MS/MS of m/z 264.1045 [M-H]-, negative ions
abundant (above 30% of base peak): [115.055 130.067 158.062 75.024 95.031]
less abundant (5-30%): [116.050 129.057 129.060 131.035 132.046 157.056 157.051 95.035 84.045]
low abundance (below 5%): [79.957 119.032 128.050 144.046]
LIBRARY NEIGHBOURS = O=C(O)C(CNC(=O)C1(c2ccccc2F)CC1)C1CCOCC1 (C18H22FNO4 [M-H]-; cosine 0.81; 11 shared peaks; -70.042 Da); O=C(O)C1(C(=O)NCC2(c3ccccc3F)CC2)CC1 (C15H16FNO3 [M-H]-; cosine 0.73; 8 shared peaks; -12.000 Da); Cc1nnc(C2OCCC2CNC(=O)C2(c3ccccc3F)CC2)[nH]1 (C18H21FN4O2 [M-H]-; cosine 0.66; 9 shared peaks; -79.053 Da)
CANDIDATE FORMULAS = C14H16FNO3 (+1.3 ppm), C9H20ClN5S (-3.8 ppm), C9H17ClFN5O (+4.6 ppm), C7H19N7S2 (-9.7 ppm); 17 CHNOPSFCl formulas within 10 ppm
FORMULA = C14H16FNO3
SMILES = O=C(O)CCCNC(=O)C1(c2ccccc2F)CC1
INSTRUMENT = Bruker timsTOF Pro 2
COLLISION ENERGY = 60 eV
CCS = 162.3
